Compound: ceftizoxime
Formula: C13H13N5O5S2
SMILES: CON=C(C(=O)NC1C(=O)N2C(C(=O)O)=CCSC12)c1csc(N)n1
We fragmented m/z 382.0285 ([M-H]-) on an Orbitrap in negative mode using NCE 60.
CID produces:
41.9980	712
57.9751	566
65.0139	258
81.9750	977
91.0295	312
92.0247	287
96.9859	601
121.0400	114
121.9939	153
122.9889	423
123.9967	999
135.9966	169
137.0044	135
150.0123	437
163.0074	618
175.0252	219
